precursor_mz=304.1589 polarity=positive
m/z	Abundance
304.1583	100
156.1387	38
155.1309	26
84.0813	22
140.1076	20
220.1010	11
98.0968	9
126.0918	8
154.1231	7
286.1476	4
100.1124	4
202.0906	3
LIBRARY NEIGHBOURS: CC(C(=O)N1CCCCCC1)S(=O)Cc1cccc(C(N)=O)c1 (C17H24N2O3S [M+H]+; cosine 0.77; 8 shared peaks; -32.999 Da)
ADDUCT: [M+H]+
NEUTRAL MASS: 303.1504
FORMULA: C14H25NO4S
PRECURSOR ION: C14H26NO4S+
SMILES: CC(C(=O)N1CCCCCC1)S(=O)(=O)C1CCOC1C
NAME: 1-(azepan-1-yl)-2-[(2-methyloxolan-3-yl)sulfonyl]propan-1-one
INSTRUMENT: Bruker timsTOF Pro 2
COLLISION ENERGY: 20/40/60 eV combined
